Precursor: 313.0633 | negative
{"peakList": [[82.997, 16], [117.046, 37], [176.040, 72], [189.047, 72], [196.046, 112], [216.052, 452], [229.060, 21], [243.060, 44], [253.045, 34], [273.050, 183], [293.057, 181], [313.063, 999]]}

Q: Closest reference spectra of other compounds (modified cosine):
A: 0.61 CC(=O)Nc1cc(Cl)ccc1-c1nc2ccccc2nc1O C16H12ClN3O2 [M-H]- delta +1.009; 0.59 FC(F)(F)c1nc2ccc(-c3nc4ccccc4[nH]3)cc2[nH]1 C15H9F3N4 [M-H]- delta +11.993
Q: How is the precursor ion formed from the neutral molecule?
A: [M-H]-
Q: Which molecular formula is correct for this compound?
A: C14H13F3N2OS
Q: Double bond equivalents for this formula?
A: 8
Q: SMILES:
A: O=C(NCC(F)(F)F)c1ccc(NCc2cccs2)cc1
Q: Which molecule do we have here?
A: 4-{[(thiophen-2-yl)methyl]amino}-N-(2,2,2-trifluoroethyl)benzamide
Q: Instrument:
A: Bruker timsTOF Pro 2
Q: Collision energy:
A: 20 eV
Q: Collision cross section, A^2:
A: 176.5
